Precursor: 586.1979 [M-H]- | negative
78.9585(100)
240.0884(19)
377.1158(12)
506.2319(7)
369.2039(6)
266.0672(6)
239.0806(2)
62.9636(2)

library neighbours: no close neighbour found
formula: C26H31FN7O6P
fragments: 506.2319 C26H29FN7O3-; 369.2039 C19H25N6O2-; 78.9585 O3P-
neutral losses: HO3P (metaphosphoric acid) to 506.2319
diagnostic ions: 78.9585 = metaphosphate
rdbe: 15
class: Benzodiazines
name: Barasertib
smiles: c1ccc(F)cc1NC(=O)Cc1cc(Nc2ncnc3cc(OCCCN(CC)CCOP(=O)(O)O)ccc23)n[nH]1
instrument: Orbitrap ID-X
collision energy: NCE 45
